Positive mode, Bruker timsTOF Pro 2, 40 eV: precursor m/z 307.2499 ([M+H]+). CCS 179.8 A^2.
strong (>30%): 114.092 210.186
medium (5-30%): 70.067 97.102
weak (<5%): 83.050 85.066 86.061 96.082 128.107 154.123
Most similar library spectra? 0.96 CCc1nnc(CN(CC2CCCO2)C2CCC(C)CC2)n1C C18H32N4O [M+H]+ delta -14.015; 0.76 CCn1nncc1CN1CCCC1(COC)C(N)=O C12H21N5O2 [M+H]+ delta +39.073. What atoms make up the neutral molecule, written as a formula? C17H30N4O. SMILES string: Cc1nnc(CN(CC2CCCO2)C2CCC(C)CC2)n1C.
